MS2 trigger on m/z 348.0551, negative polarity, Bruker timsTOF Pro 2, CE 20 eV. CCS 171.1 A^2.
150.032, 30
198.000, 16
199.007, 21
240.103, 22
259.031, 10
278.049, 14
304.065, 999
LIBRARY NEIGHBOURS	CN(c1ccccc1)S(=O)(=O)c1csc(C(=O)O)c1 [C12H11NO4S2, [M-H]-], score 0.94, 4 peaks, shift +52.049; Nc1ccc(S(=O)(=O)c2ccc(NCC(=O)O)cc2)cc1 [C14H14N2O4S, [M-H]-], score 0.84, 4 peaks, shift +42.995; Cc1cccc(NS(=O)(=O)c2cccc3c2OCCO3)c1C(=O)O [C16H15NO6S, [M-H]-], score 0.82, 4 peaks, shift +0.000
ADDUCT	[M-H]-
NEUTRAL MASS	349.0620
FORMULA	C16H15NO6S
PRECURSOR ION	C16H14NO6S-
FRAGMENTS	304.065 C15H14NO4S-
NEUTRAL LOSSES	CO2 (carbon dioxide) to 304.065
SMILES	O=C(O)Cc1cccc(NS(=O)(=O)c2cccc3c2OCCO3)c1
